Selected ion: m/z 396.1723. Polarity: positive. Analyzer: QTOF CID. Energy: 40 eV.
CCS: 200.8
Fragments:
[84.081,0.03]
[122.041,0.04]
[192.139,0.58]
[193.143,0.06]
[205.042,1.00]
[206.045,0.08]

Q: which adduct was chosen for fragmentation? [M+H]+
What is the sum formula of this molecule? C22H22FN3O3
Any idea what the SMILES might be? COc1cccc(C2CCN(C(=O)c3nn(-c4ccccc4F)cc3O)CC2)c1
